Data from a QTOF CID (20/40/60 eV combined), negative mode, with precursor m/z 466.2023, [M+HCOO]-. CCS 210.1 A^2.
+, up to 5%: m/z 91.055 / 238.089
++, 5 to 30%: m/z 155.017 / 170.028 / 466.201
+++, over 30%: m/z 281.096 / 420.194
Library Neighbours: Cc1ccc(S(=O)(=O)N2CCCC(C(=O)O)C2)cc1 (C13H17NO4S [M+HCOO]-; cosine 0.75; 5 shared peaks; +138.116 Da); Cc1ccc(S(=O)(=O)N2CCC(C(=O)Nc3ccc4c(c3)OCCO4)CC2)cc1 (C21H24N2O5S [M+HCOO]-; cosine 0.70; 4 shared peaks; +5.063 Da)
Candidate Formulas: C21H31N3O4S (+1.4 ppm), C17H30F2N5O3P (-3.2 ppm), C21H32ClN5S (-6.2 ppm), C25H23N7 (+6.2 ppm); 102 CHNOPSFCl formulas within 10 ppm
Formula: C21H31N3O4S
Neutral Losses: CH2O2 (formic acid from the adduct) to 420.194
Rdbe: 8
Groups: amide; sulfonamide; benzene ring; piperidine
Smiles: Cc1ccc(S(=O)(=O)N2CCC(C(=O)NCCC(=O)N3CCCCC3)CC2)cc1
